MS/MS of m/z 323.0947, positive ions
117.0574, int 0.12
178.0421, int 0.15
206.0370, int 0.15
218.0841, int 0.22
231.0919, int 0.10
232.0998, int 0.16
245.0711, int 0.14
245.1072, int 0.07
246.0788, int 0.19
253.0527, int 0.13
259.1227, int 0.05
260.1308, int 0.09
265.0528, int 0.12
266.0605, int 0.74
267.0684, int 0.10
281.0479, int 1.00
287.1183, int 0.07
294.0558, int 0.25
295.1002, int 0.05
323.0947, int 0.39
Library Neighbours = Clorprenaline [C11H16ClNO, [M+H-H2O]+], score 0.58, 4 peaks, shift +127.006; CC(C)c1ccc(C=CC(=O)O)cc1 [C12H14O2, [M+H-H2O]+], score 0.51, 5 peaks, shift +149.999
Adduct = [M+H-H2O]+
Formula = C19H17ClN2O2
Fragments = 294.0558 C17H11ClN2O+, 281.0479 C16H10ClN2O+, 218.0841 C15H10N2+
Smiles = CCCN1C(=O)C(O)(c2c[nH]c3ccccc23)c2cc(Cl)ccc21
Instrument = Orbitrap ID-X
Collision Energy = NCE 45
